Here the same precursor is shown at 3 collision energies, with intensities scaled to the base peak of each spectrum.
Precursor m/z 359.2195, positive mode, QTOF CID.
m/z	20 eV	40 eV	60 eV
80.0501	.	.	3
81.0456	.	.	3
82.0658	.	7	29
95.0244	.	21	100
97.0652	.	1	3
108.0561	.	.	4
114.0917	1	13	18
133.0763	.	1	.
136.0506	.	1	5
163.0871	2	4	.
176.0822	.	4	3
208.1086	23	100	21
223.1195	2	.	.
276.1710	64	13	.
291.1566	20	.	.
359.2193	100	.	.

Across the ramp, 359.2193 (C18H27N6O2+) is the base peak at the low end and 95.0244 (C4H3N2O+) at the high end.
ADDUCT	[M+H]+
FRAGMENTS	291.1566 C13H19N6O2+, 276.1710 C15H22N3O2+, 208.1086 C10H14N3O2+, 114.0917 C6H12NO+, 95.0244 C4H3N2O+, 82.0658 C5H8N+
FORMULA	C18H26N6O2
SMILES	COC1CC(Cn2ccc(N)n2)N(C(=O)c2ccnn2C2CCCC2)C1
NAME	1-{[(2S,4S)-1-(1-cyclopentyl-1H-pyrazole-5-carbonyl)-4-methoxypyrrolidin-2-yl]methyl}-1H-pyrazol-3-amine
